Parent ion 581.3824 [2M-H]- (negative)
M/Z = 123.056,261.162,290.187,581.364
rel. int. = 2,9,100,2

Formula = C16H25N3O2
Fragments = 290.187 C16H24N3O2-; 261.162 C15H21N2O2-
Name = 3-amino-2-cycloheptyl-N-[(5-hydroxypyridin-3-yl)methyl]propanamide
Smiles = C1CCCCCC1C(CN)C(=O)NCc1cncc(O)c1
Instrument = Bruker timsTOF Pro 2
Collision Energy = 20/40/60 eV combined
Ccs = 236.2
